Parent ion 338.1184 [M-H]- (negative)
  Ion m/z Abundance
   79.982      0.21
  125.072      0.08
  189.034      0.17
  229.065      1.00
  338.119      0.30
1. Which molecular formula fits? C15H21N3O4S
2. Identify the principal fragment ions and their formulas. 229.065 C9H13N2O3S-; 189.034 C6H9N2O3S-; 125.072 C6H9N2O-; 79.982 H2NO2S-
3. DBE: 7
4. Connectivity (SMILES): N1(S(=O)(=O)NCc2c(C)noc2C)CCCC1c1ccc(C)o1
5. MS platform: Bruker timsTOF Pro 2
6. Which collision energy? 20 eV
7. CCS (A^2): 178.6
